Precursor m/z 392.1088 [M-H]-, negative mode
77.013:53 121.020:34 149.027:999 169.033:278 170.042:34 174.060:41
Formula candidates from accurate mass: C11H28N3O6PS2 (+0.9 ppm), C18H18ClF2N5O (-1.8 ppm), C10H25ClFN7O2S2 (-5.8 ppm), C20H18F3NO4 (-6.9 ppm); 144 CHNOPSFCl formulas within 10 ppm. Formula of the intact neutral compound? C18H18ClF2N5O. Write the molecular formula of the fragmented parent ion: C18H17ClF2N5O-. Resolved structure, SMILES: FC(F)c1nnc2ccc(NCC3(c4ccc(Cl)cc4)CCOCC3)nn12. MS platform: Bruker timsTOF Pro 2. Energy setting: 60 eV. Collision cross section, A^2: 194.2.
